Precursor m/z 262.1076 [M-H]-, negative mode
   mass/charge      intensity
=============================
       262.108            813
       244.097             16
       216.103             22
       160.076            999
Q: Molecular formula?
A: C14H17NO4
Q: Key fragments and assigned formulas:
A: 160.076 C10H10NO-
Q: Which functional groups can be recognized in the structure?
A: carboxylic acid; lactam; alcohol; benzene ring
Q: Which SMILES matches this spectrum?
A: CC(O)(CN1C(=O)C(C)(C)c2ccccc21)C(=O)O
Q: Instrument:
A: Orbitrap ID-X
Q: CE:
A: NCE 20%
